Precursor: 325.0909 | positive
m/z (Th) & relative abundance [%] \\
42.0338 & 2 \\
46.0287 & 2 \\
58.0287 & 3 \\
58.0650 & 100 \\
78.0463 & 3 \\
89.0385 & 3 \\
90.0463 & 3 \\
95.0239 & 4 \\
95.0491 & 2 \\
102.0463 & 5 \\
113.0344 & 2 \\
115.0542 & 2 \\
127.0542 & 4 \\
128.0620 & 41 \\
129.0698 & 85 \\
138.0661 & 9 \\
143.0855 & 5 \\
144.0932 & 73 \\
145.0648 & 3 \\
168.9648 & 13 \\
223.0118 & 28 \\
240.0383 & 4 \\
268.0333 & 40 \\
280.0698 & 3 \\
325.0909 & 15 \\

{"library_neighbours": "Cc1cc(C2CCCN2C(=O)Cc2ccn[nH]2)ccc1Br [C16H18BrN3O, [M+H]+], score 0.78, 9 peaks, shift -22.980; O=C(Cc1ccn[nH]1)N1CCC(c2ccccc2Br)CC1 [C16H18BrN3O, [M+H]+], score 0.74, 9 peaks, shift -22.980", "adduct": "[M+H]+", "formula": "C15H21BrN2O", "smiles": "CC(C)(N)C(=O)NCC1(Cc2cccc(Br)c2)CC1", "instrument": "Orbitrap ID-X, MSn scans merged into one pseudo-MS2", "collision_energy": "NCE 15/20/40/60 merged"}
